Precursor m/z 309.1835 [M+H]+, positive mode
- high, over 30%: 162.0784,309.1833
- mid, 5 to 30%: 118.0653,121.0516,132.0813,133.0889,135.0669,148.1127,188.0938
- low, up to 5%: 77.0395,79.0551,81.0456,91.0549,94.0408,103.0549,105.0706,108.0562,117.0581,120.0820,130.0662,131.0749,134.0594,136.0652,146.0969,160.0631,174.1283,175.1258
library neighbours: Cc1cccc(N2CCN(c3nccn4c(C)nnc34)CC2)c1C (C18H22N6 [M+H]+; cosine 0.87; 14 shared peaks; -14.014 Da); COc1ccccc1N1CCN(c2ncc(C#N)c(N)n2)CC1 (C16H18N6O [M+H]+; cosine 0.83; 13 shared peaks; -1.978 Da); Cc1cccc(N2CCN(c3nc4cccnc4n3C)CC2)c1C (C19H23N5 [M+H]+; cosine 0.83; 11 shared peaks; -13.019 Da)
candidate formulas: C14H29FN2S2 (+2.0 ppm), C13H28N2O4S (-2.4 ppm), C17H20N6 (+4.1 ppm); 23 CHNOPSFCl formulas within 10 ppm
formula: C17H20N6
fragments: 188.0938 C9H10N5+; 162.0784 C7H8N5+; 148.1127 C10H14N+; 133.0889 C9H11N+; 132.0813 C9H10N+
smiles: Cc1cccc(N2CCN(c3nccn4cnnc34)CC2)c1C
instrument: Bruker timsTOF Pro 2
collision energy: 20/40/60 eV combined
